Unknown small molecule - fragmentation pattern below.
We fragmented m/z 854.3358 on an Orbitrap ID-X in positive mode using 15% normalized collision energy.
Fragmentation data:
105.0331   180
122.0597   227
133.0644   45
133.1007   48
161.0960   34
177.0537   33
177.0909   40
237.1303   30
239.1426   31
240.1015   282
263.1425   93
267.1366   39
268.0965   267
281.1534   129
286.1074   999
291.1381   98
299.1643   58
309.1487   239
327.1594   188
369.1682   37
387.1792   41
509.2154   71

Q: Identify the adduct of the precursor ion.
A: [M+H]+
Q: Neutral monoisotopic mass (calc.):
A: 853.3310
Q: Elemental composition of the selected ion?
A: C47H52NO14+
Q: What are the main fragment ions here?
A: 509.2154 C29H33O8+, 286.1074 C16H16NO4+, 268.0965 C16H14NO3+, 240.1015 C15H14NO2+, 177.0537 C10H9O3+, 122.0597 C7H8NO+, 105.0331 C7H5O+
Q: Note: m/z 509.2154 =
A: C29H33O8+
Q: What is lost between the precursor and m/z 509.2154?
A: C18H19NO6
Q: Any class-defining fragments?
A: 105.0331 = benzoyl
Q: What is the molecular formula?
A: C47H51NO14
Q: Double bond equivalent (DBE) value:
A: 23
Q: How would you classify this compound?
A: Diterpenoids
Q: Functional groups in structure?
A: ester; amide; ketone; alcohol; benzene ring
Q: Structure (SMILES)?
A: CC1(C)C2=C(C)C(OC(=O)C(O)C(NC(=O)c3ccccc3)c3ccccc3)CC1(O)C(OC(=O)c1ccccc1)C1C3(OC(C)=O)COC3CC(O)C1(C)C(=O)C2OC(C)=O
Q: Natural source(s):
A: Taxus cuspidata, Taxus baccata, Taxus brevifolia, Taxus wallichiana and 6 more
